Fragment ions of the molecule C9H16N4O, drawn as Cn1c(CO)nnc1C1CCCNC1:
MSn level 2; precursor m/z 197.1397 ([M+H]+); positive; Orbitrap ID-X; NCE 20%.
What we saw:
m/z | intensidad [%] | asignación
128.0818 | 3 | C5H10N3O+
140.0818 | 6 | C6H10N3O+
168.1132 | 25 | C8H14N3O+
197.1397 | 100 | C9H17N4O+
